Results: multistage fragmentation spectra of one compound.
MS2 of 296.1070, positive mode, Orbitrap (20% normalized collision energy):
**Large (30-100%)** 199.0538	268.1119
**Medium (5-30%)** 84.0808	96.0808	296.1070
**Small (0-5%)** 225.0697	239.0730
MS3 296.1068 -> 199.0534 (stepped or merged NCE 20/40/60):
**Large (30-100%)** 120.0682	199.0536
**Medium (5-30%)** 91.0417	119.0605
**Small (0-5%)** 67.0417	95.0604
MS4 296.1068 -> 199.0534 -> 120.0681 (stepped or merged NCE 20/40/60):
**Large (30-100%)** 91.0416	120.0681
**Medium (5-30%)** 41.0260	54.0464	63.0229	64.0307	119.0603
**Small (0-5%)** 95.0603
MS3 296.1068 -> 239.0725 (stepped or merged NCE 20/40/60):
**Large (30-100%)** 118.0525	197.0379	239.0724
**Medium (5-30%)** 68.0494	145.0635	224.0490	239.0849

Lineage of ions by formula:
C13H18N3O3S+ -(C5H7NO)-> C8H11N2O2S+ -(CH3O2S)-> C7H8N2+
{"adduct": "[M+H]+", "formula": "C13H17N3O3S", "smiles": "CS(=O)(=O)c1ccc(N2CCN(C3CC3)C(=O)C2)nc1"}
